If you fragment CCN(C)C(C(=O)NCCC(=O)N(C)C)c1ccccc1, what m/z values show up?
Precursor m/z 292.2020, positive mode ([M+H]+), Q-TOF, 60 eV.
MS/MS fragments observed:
**STRONG (above 30% of base peak)** 72.0443 [C3H6NO+] 91.0542 [C7H7+] 120.0811 [C8H10N+] 148.1125 [C10H14N+]
**MEDIUM (5-30%)** 100.0759 [C5H10NO+] 118.0654 [C8H8N+] 132.0808 [C9H10N+]
**WEAK (below 5%)** 104.0503 [C7H6N+] 106.0651 [C7H8N+] 117.0696 [C9H9+]
